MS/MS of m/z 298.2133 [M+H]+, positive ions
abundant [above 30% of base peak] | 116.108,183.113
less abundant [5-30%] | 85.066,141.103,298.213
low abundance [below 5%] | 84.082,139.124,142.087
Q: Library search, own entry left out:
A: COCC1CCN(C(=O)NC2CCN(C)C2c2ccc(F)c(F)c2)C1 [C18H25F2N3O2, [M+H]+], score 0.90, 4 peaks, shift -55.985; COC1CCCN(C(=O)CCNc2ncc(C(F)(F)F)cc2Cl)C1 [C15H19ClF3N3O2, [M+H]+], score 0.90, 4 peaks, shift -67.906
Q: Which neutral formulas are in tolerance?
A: C12H28FN3O4 (-1.2 ppm), C15H27N3O3 (+2.6 ppm), C10H28ClN7O (+5.5 ppm), C15H27F4N (-6.5 ppm); 11 CHNOPSFCl formulas within 10 ppm
Q: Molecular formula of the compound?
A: C15H27N3O3
Q: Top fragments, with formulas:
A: 183.113 C9H15N2O2+, 141.103 C7H13N2O+, 116.108 C6H14NO+
Q: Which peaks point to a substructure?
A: 84.082 = tetrahydropyridinium (piperidine type)
Q: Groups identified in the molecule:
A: amide; methoxy; urea; piperidine
Q: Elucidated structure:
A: COC1CC(N(C)C(=O)NCC2CCCN(C(C)=O)C2)C1
Q: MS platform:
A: Bruker timsTOF Pro 2
Q: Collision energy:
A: 20 eV
Q: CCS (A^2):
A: 171.4
